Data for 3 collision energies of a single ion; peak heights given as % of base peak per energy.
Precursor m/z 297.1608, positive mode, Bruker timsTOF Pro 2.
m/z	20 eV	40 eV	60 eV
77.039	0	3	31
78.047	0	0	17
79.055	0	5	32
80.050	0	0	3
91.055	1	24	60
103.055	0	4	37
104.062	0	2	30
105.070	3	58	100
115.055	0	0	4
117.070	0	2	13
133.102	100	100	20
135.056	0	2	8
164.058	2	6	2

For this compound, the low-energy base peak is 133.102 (C10H13+) and the high-energy base peak is 105.070 (C8H9+).
{"adduct": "[M+H]+", "fragments": "133.102 C10H13+, 117.070 C9H9+, 105.070 C8H9+, 104.062 C8H8+, 103.055 C8H7+, 91.055 C7H7+, 79.055 C6H7+, 78.047 C6H6+", "formula": "C18H20N2O2", "name": "7-{[(3-propylphenyl)methyl]amino}-3,4-dihydro-2H-1,4-benzoxazin-3-one", "smiles": "CCCc1cccc(CNc2ccc3c(c2)OCC(=O)N3)c1"}
